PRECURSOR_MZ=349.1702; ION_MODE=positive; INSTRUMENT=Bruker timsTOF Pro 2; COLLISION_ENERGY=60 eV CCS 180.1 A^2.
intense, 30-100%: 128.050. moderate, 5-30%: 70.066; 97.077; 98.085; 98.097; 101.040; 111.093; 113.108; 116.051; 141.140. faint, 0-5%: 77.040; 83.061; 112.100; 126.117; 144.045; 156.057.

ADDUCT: [M+H]+
FORMULA: C17H24N4O2S
GROUPS: tertiary amine, sulfonamide, benzene ring, pyridine, piperazine
SMILES: CC(CN1CCN(C)CC1)NS(=O)(=O)c1cccc2cnccc12
NAME: N-[1-(4-methylpiperazin-1-yl)propan-2-yl]isoquinoline-5-sulfonamide
